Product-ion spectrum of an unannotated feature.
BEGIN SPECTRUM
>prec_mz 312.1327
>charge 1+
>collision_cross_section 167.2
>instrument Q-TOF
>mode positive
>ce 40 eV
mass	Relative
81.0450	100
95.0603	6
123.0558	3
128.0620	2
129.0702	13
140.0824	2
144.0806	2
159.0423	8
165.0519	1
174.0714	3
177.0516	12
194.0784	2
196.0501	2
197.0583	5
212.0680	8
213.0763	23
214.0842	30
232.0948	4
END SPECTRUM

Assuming [M+H]+, what neutral mass results? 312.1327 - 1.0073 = 311.1254 Da.
Taking C15H16F3N3O from the 35 candidates at 10 ppm (+2.8 ppm error, RDBE 8).
Major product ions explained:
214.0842 C11H11F3N+, loss of C4H6N2O
213.0763 C11H10F3N+, loss of C4H7N2O
212.0680 C11H9F3N+, loss of C4H8N2O
177.0516 C11H7F2+, loss of C4H10FN3O
159.0423 C8H6F3+, loss of C7H11N3O
129.0702 C10H9+, loss of C5H8F3N3O
81.0450 C4H5N2+, loss of C11H12F3NO
Cleaved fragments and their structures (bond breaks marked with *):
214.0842 *C1CC(c2cccc(C(F)(F)F)c2)N(*)C1
213.0763 *C1CC(c2cccc(C(F)(F)F)c2)N(*)C1
212.0680 *C1CC(c2cccc(C(F)(F)F)c2)N(*)C1
159.0423 *C(*)c1cccc(C(F)(F)F)c1
Pretty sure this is OC1CC(c2cccc(C(F)(F)F)c2)N(Cc2cc[nH]n2)C1 - formula checks out as C15H16F3N3O.
